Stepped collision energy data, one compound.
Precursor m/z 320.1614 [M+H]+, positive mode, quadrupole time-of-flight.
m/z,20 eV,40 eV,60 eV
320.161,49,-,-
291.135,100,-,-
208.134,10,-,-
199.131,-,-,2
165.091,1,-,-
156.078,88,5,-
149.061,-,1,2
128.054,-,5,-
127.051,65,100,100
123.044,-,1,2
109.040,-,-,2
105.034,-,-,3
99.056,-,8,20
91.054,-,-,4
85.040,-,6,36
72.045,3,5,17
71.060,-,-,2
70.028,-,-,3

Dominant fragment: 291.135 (C15H19N2O4+) at low energy, 127.051 (C5H7N2O2+) at high energy.
Major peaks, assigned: 291.135 C15H19N2O4+; 156.078 C6H10N3O2+; 127.051 C5H7N2O2+; 99.056 C4H7N2O+; 85.040 C3H5N2O+; 72.045 C3H6NO+. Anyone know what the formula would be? C16H21N3O4. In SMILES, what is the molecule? CC1(C)Cc2cccc(OCCNC(=O)C3CNC(=O)N3)c2O1.
